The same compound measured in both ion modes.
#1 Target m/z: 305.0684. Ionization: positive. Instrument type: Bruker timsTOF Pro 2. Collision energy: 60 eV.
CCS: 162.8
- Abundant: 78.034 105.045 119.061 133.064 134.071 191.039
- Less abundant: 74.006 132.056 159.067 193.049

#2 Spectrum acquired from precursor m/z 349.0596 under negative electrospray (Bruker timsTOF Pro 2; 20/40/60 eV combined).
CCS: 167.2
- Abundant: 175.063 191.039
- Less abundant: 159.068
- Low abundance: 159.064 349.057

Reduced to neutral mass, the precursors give 304.0611 from 305.0684 as [M+H]+, 304.0614 from 349.0596 as [M+HCOO]-.
Formula	C11H11F3N4OS
Fragments	from the [M+H]+ precursor, 159.067 C8H7N4+; 78.034 C5H4N+
Smiles	Cn1c(SCC(O)C(F)(F)F)nnc1-c1cccnc1
Name	1,1,1-trifluoro-3-{[4-methyl-5-(pyridin-3-yl)-4H-1,2,4-triazol-3-yl]sulfanyl}propan-2-ol
